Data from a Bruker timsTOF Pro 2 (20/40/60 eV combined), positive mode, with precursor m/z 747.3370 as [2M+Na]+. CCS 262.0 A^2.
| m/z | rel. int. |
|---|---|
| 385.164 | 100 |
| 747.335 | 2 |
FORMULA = C21H22N4O2
